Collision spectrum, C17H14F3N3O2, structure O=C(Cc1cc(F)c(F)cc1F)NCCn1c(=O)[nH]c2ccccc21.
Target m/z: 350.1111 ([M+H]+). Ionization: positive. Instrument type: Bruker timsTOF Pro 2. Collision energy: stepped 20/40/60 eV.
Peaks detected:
110.0714 Th, 5
119.0607 Th, 44 C7H7N2+
133.0761 Th, 7 C8H9N2+
145.0265 Th, 34 C7H4F3+
161.0714 Th, 100 C9H9N2O+
178.0979 Th, 40 C9H12N3O+
216.0634 Th, 7 C10H9F3NO+
245.0237 Th, 10
247.0220 Th, 5
350.1115 Th, 27 C17H15F3N3O2+
CCS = 178.5
